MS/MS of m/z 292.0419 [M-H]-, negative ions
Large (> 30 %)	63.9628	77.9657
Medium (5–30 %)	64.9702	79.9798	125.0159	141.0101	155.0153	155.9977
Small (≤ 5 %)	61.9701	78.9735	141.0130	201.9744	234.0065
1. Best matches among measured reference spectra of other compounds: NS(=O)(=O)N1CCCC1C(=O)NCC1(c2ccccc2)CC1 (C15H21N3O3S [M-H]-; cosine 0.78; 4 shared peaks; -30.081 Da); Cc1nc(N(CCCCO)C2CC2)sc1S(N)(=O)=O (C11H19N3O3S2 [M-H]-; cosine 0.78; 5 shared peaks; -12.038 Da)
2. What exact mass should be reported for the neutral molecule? 293.0489
3. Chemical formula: C11H16ClNO4S
4. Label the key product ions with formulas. 125.0159 C7H6Cl-, 79.9798 H2NO2S-, 77.9657 NO2S-, 64.9702 HO2S-, 63.9628 O2S-
5. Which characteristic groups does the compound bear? alcohol, methoxy, sulfonamide, benzene ring, aryl chloride
6. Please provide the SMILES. COc1cc(C)c(Cl)cc1S(=O)(=O)NCC(C)O
7. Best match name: 5-chloro-N-(2-hydroxypropyl)-2-methoxy-4-methylbenzene-1-sulfonamide
8. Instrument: Bruker timsTOF Pro 2
9. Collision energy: 60 eV
10. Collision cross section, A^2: 163.3
